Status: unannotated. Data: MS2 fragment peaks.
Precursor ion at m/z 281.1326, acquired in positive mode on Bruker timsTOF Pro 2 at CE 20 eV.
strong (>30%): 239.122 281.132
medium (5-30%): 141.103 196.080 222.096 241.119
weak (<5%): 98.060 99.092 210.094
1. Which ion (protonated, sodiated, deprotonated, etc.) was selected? [M+H]+
2. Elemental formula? C14H20N2O2S
3. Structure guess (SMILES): O(CCN1CCNC(=O)CC1)c1ccc(SC)cc1
